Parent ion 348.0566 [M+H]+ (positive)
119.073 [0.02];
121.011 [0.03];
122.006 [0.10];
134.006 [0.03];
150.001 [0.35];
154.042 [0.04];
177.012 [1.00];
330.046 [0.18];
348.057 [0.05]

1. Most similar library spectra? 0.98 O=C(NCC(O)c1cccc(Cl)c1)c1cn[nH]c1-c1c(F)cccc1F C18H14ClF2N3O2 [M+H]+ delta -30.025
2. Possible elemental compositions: C16H14ClN3O2S (-0.6 ppm), C18H15Cl2NO2 (+3.9 ppm), C10H16Cl2F5NO2 (+4.3 ppm); 53 CHNOPSFCl formulas within 5 ppm
3. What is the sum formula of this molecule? C16H14ClN3O2S
4. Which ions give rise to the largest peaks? 330.046 C16H13ClN3OS+, 177.012 C8H5N2OS+, 154.042 C8H9ClN+
5. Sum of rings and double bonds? 11
6. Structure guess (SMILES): c1ccc(Cl)cc1C(O)CNC(=O)c1cn[nH]c1-c1ccsc1
7. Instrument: Orbitrap ID-X
8. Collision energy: merged NCE 15/20/30/60
